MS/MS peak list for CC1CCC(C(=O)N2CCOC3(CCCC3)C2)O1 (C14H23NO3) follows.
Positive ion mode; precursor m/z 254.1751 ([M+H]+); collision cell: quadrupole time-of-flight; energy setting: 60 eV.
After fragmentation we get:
```text
65.0382 : 15 (C5H5+)
67.0545 : 44 (C5H7+)
70.0292 : 7 (C3H4NO+)
74.0599 : 4 (C3H8NO+)
77.0384 : 48 (C6H5+)
79.0542 : 100 (C6H7+)
81.0699 : 84 (C6H9+)
85.0648 : 38 (C5H9O+)
91.0543 : 7 (C7H7+)
96.0808 : 6 (C6H10N+)
97.0889 : 5 (C6H11N+)
142.1223 : 6 (C8H16NO+)
```
Collision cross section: 156.0
